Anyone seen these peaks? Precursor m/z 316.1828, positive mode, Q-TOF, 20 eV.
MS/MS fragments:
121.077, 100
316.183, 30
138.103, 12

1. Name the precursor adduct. [M+H]+
2. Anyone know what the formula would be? C18H22FN3O
3. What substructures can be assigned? amide, benzene ring, pyrazole, aryl fluoride
4. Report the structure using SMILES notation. CC(CC(=O)NCc1cc2n(n1)CCC2)Cc1cccc(F)c1
